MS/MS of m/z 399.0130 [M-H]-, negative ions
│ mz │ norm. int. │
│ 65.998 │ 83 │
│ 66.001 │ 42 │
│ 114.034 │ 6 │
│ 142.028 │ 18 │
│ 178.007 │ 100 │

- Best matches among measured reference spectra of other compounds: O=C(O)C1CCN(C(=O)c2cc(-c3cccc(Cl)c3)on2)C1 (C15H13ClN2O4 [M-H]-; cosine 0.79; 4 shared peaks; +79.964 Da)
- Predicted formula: C18H10ClFN4O2S
- Fragment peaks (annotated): 178.007 C9H5ClNO-, 65.998 C3NO-
- Annotated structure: O=C(Nc1nc(-c2ccc(F)cc2)ns1)c1cc(-c2ccccc2Cl)on1
- MS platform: Bruker timsTOF Pro 2
- Energy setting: 60 eV
- CCS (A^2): 196.4
